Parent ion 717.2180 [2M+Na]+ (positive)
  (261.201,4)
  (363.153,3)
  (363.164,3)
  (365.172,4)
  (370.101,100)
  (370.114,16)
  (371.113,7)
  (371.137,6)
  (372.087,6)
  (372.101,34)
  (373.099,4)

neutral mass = 347.1149
formula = C16H18ClN5O2
precursor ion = C32H36Cl2N10NaO4+
instrument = Bruker timsTOF Pro 2
collision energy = 60 eV
ccs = 259.3
